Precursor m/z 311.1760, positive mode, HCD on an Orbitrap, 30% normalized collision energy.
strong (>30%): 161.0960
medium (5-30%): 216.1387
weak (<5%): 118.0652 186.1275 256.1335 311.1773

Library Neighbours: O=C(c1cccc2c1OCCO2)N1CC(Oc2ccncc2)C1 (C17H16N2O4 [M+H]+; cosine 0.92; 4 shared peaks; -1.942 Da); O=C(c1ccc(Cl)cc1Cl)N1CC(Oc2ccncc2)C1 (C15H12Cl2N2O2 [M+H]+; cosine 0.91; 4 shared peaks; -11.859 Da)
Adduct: [M+H]+
Candidate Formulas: C11H24ClFN6O (+1.0 ppm), C10H24FN6O2P (+1.6 ppm), C19H22N2O2 (+1.9 ppm), C18H27ClO2 (-4.0 ppm); 14 CHNOPSFCl formulas within 5 ppm
Formula: C19H22N2O2
Precursor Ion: C19H23N2O2+
Smiles: CC(C)(C)c1ccc(C(=O)N2CC(Oc3ccncc3)C2)cc1
